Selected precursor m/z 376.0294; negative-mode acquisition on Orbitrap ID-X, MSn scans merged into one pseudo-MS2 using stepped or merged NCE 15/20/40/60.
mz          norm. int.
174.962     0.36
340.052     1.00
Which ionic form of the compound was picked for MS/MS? [M+Cl]-. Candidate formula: C14H16ClN3O3S. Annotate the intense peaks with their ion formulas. 340.052 C14H15ClN3O3S-; 174.962 C6H4ClO2S-. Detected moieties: sulfonamide; benzene ring; pyrazole; aryl chloride. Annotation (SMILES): O=S(=O)(Nc1cnn(C2CCOCC2)c1)c1cccc(Cl)c1.
